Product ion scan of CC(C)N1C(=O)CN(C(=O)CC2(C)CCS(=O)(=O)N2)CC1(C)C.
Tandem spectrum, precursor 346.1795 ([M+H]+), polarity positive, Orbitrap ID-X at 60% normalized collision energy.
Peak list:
42.0337 38
55.0540 41
56.0492 33
60.0805 21
67.0539 41
70.0648 79
72.0804 24
84.0804 999
95.0487 27
126.0908 21
127.0861 37
129.1018 26
134.0266 237
155.0810 27
171.1489 38
